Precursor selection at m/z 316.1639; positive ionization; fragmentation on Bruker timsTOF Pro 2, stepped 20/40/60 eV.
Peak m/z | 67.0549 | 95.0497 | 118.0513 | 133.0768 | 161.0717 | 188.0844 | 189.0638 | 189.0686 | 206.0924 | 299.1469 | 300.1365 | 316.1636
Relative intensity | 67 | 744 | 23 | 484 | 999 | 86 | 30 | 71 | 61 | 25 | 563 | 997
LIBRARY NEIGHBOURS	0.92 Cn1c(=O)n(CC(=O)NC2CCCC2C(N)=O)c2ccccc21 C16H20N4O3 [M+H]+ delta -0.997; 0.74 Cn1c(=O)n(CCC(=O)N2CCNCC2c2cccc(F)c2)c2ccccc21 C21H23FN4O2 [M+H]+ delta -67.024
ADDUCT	[M+Na]+
FORMULA	C15H23N3O3
FRAGMENTS	300.1365 C14H19N3NaO3+; 161.0717 C9H9N2O+; 95.0497 C6H7O+
SMILES	Cc1nn(C)c(C)c1C(=O)N1CCCC(CCC(=O)O)C1
